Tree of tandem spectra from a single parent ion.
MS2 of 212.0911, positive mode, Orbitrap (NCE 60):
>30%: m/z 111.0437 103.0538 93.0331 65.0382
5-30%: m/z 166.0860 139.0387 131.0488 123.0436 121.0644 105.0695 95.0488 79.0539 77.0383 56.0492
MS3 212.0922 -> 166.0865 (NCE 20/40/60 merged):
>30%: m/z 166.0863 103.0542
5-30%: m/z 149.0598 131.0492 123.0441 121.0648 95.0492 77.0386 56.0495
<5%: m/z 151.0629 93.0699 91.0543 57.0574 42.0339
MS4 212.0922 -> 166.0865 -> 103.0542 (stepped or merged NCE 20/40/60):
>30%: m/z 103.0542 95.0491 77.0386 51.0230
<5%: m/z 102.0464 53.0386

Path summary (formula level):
C10H14NO4+ -(CH2O2)-> C9H12NO2+ -(CH5NO2)-> C8H7+
How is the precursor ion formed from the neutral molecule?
[M+H]+
What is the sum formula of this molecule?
C10H13NO4
Inferred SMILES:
CC(N)(Cc1ccc(O)c(O)c1)C(=O)O
Can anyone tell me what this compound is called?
methyldopa
